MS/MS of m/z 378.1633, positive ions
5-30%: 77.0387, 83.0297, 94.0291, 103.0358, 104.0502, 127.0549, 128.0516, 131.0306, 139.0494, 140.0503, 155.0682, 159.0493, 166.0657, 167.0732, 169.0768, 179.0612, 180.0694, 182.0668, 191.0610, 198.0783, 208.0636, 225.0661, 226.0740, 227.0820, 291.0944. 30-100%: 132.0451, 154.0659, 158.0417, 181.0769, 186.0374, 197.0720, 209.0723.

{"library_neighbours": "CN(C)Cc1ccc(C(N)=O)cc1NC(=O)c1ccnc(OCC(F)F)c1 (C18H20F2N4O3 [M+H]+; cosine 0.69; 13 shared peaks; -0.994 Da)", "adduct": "[M+H]+", "candidate_formulas": "C16H22F3N3O4 (-0.6 ppm), C19H21F2N3O3 (+2.5 ppm), C12H29FN3O5PS (+2.8 ppm), C15H27ClF3NO4 (-5.4 ppm); 92 CHNOPSFCl formulas within 10 ppm", "formula": "C19H21F2N3O3", "fragments": "225.0661 C13H9N2O2+, 198.0783 C12H10N2O+, 186.0374 C8H6F2NO2+, 158.0417 C7H6F2NO+, 83.0297 C2H5F2O+", "smiles": "CCN(Cc1ccccc1NC(=O)c1ccnc(OCC(F)F)c1)C(C)=O", "instrument": "Bruker timsTOF Pro 2", "collision_energy": "60 eV", "ccs": "187.9"}
